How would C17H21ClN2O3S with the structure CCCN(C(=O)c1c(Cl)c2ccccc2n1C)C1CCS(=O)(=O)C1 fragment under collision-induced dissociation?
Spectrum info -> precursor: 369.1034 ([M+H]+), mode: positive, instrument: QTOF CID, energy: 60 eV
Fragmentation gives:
  123.000(100)
  164.027(19) <C9H7ClN+>
  192.022(11) <C10H7ClNO+>
Ion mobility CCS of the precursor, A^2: 181.1
